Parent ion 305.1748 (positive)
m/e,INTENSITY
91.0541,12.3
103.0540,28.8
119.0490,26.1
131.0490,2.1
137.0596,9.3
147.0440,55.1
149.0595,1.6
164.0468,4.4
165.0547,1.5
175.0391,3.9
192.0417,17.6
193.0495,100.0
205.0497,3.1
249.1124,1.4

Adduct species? [M+H]+. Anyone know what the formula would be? C18H24O4. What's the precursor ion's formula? C18H25O4+. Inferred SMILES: CCCCOc1ccc2c(C)cc(=O)oc2c1OCCCC. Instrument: Orbitrap ID-X. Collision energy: 60% (normalized).
